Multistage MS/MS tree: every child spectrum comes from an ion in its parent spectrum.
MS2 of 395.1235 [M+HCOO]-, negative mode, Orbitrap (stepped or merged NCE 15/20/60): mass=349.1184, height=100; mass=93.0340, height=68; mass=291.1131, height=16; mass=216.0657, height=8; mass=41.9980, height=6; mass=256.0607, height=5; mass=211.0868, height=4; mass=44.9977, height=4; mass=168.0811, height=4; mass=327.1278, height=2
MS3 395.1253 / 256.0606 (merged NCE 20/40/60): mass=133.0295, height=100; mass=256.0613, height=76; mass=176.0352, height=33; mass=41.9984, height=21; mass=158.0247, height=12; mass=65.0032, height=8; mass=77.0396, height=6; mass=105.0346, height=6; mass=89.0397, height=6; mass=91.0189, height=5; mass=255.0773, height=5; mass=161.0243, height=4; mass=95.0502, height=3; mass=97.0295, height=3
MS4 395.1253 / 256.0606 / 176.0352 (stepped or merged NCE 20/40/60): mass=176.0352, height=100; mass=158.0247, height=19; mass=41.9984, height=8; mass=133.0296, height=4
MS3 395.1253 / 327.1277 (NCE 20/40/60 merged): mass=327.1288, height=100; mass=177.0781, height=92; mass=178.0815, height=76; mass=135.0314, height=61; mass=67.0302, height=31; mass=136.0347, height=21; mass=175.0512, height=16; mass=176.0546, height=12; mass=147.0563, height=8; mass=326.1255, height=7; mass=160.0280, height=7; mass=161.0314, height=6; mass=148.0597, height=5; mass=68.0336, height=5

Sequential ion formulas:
C21H19N2O6-, minus C7H9NO2 gives C14H10NO4-, minus C5H4O gives C9H6NO3-
{"formula": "C20H18N2O4", "smiles": "O=C(COc1ccccc1)Nc1cccc(C(=O)NCc2ccco2)c1"}
